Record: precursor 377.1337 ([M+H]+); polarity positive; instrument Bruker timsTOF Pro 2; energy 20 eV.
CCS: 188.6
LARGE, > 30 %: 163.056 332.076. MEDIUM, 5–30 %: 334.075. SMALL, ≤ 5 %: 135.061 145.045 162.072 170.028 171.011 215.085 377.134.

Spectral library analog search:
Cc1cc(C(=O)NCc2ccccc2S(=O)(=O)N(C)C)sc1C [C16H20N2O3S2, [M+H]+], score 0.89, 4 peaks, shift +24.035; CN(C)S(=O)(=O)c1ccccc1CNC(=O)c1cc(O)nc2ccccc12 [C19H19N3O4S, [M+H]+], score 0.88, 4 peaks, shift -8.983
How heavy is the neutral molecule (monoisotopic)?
376.1257
Possible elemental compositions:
C27H17FO (+0.2 ppm), C19H21FN2O3S (+1.9 ppm), C30H16 (+3.3 ppm), C12H26Cl2N4O5 (-4.3 ppm); 129 CHNOPSFCl formulas within 10 ppm
Determine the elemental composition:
C19H21FN2O3S
Fragment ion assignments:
332.076 C17H15FNO3S+, 215.085 C9H15N2O2S+, 163.056 C10H8FO+, 135.061 C9H8F+
Neutral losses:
C2H7N (dimethylamine or ethylamine) to 332.076
Translate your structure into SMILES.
C(NC(=O)C1CC1c1ccc(F)cc1)c1ccccc1S(=O)(=O)N(C)C
